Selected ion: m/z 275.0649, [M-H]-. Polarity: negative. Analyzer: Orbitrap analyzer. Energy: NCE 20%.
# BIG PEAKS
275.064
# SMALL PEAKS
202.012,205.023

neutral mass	276.0722
formula	C11H11F3N2O3
smiles	CC(C)C(=O)Nc1ccc([N+](=O)[O-])c(C(F)(F)F)c1
name	flutamide
